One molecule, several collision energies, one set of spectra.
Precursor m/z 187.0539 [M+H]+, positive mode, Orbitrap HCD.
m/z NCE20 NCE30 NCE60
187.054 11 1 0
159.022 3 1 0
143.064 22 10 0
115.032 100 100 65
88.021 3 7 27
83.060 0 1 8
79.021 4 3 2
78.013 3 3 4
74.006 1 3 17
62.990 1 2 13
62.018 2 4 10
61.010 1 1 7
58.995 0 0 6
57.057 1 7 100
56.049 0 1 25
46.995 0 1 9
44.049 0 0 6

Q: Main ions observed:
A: 143.064 C6H11N2S+; 115.032 C4H7N2S+
Q: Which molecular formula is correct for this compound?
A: C7H10N2O2S
Q: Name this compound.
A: Carbimazole
Q: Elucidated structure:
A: CCOC(=O)n1ccn(C)c1=S
